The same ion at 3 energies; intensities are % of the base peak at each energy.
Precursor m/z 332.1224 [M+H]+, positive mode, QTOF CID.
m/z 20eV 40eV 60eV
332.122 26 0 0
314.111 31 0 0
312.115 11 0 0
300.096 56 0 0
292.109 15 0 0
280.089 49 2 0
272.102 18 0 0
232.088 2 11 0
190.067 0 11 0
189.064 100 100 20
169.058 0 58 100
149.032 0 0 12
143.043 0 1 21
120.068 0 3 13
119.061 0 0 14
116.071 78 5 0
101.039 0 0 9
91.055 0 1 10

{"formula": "C14H16F3N3O3", "smiles": "C1CC1(NC(=O)C1CCc2[nH]nc(C(F)(F)F)c2C1)C(=O)OC"}
